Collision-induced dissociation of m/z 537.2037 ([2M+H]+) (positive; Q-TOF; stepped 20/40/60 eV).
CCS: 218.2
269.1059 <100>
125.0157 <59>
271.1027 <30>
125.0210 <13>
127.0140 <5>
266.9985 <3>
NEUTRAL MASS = 268.0979
FORMULA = C13H17ClN2O2
NAME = 1-(3-aminopyrrolidin-1-yl)-2-[(2-chlorophenyl)methoxy]ethan-1-one
SMILES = C(OCC(=O)N1CCC(N)C1)c1ccccc1Cl
